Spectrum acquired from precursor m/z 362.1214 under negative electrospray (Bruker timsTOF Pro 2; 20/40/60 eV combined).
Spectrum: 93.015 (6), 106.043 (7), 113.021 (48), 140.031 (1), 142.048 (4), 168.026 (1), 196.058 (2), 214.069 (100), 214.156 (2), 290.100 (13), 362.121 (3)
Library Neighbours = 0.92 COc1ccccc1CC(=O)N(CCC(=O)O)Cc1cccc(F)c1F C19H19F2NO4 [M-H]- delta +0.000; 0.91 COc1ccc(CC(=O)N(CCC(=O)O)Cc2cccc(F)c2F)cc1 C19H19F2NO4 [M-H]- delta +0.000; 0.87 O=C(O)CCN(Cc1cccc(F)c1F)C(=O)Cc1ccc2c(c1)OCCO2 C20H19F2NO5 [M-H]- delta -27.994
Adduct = [M-H]-
Candidate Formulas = C19H19F2NO4 (+1.3 ppm), C17H24F3NS2 (-4.3 ppm), C9H21Cl2F2N9 (+6.0 ppm), C16H19FN5O2P (+7.3 ppm), C10H23ClFN5O6 (-9.4 ppm); 89 CHNOPSFCl formulas within 10 ppm
Formula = C19H19F2NO4
Rdbe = 10
Smiles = c1(CN(CCC(=O)O)C(=O)Cc2ccc(OC)cc2)ccc(F)c(F)c1
